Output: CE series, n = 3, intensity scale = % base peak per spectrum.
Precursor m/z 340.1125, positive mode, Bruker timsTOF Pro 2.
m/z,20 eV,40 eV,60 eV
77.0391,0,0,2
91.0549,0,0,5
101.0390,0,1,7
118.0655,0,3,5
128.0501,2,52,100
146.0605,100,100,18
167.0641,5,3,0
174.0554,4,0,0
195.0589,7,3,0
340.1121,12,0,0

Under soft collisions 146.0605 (C9H8NO+) leads; under hard collisions 128.0501 (C9H6N+) leads.
Question: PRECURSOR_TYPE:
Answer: [M+H]+
Question: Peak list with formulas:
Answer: 146.0605 C9H8NO+; 128.0501 C9H6N+
Question: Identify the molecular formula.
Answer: C18H17N3O2S
Question: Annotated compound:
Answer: N-(3-cyano-4-ethyl-5-methylthiophen-2-yl)-2-oxo-1,2,3,4-tetrahydroquinoline-4-carboxamide
Question: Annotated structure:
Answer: CCc1c(C)sc(NC(=O)C2CC(=O)Nc3ccccc32)c1C#N
